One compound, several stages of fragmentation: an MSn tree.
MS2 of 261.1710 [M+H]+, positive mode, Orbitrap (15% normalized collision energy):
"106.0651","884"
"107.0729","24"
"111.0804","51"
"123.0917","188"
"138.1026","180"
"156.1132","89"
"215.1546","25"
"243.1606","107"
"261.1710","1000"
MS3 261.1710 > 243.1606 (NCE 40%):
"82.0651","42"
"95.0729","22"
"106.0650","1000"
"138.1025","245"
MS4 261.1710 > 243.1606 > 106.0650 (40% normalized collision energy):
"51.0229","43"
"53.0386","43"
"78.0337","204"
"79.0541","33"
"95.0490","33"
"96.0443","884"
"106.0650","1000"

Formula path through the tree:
C14H21N4O+ -(H2O)-> C14H19N4+ -(C7H11N3)-> C7H8N+
Question: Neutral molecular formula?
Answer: C14H20N4O
Question: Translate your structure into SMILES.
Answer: c1(C(C)n2cc(CC(O)C(C)C)nn2)ccccn1
